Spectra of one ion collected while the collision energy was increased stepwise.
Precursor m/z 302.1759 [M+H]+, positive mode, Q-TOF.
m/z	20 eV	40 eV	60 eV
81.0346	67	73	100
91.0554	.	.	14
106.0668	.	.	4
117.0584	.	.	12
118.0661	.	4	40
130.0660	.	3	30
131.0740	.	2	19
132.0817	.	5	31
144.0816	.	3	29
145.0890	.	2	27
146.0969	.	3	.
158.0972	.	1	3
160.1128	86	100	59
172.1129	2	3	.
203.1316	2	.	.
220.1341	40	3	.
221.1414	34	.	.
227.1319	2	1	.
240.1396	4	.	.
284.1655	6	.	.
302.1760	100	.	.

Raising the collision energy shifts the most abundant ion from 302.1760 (C18H24NO3+) to 81.0346 (C5H5O+).
1. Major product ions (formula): 221.1414 C13H19NO2+; 220.1341 C13H18NO2+; 160.1128 C11H14N+; 145.0890 C10H11N+; 144.0816 C10H10N+; 132.0817 C9H10N+; 131.0740 C9H9N+; 130.0660 C9H8N+
2. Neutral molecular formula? C18H23NO3
3. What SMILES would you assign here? C(C(O)COCc1ccco1)N1CCCCc2ccccc21
